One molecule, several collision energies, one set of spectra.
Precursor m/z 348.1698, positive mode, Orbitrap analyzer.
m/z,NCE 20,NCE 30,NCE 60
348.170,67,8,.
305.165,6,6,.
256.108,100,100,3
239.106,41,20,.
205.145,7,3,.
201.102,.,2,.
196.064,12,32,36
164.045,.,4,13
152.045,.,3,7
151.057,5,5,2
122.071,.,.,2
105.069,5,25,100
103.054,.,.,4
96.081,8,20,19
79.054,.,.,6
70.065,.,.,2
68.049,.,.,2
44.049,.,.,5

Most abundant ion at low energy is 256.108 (C14H14N3O2+); at high energy it is 105.069 (C8H9+).
adduct	[M+H]+
formula	C21H21N3O2
smiles	Cc1ccccc1C1NC(=O)NC2=C1C(=O)N(CCc1ccccc1)C2
